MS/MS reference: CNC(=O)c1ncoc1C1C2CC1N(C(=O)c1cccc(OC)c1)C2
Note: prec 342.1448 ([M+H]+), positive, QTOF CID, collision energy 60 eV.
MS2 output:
77.0392	100	C6H5+
78.0344	3	C5H4N+
79.0548	7	C6H7+
92.0262	69
104.0501	3	C7H6N+
106.0295	6	C6H4NO+
107.0499	92	C7H7O+
125.0602	3
134.0244	7	C7H4NO2+
135.0454	44	C8H7O2+
CCS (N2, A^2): 174.6
